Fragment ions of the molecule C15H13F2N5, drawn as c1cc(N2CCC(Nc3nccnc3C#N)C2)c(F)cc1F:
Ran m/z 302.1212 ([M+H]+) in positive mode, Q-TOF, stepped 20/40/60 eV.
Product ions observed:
> 30 % at m/z 182.078, 140.031, 302.122.
5–30 % at m/z 142.047, 113.020, 127.036, 120.025, 145.051, 148.031, 154.047, 180.063, 173.083, 95.030.
CCS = 167.2
